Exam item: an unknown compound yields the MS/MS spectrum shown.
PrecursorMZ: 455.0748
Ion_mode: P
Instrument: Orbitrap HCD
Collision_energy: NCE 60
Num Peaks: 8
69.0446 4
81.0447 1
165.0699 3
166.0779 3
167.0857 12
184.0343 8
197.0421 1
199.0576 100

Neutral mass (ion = [M+H]+): 455.0748 - 1.0073 = 454.0675 Da.
formula_candidates=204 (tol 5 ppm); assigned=C24H20Cl2N2OS; error=+0.4 ppm; rdbe=15
Reading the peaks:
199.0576 C13H11S+, loss of C11H10Cl2N2O
184.0343 C12H8S+, loss of C12H13Cl2N2O
69.0446 C3H5N2+, loss of C21H16Cl2OS
It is Fenticonazole, C24H20Cl2N2OS; SMILES string Clc1ccc(C(Cn2ccnc2)OCc2ccc(Sc3ccccc3)cc2)c(Cl)c1.
Likely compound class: Aryl thioethers
